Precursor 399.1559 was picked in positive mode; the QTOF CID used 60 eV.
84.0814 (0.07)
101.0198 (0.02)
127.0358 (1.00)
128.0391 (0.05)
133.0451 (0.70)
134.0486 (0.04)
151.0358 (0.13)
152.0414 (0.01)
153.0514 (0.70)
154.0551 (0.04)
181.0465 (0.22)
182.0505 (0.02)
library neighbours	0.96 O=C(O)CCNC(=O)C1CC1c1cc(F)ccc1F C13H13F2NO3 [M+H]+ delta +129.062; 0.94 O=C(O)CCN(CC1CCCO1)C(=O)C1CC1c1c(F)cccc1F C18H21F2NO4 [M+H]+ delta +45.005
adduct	[M+H]+
candidate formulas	C19H24F2N2O3S (+2.6 ppm), C15H23N6O5P (+4.7 ppm), C21H25ClF2O3 (+6.5 ppm), C24H24F2OS (-7.5 ppm); 142 CHNOPSFCl formulas within 10 ppm
formula	C19H24F2N2O3S
diagnostic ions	84.0814 = tetrahydropyridinium (piperidine type)
smiles	C1CC(N2CCS(=O)(=O)CC2)CCN1C(=O)C1CC1c1c(F)cccc1F
